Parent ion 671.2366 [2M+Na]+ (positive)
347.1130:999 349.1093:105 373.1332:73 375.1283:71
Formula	C16H21ClN2O3
Instrument	Bruker timsTOF Pro 2
Collision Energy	20 eV
Ccs	257.2
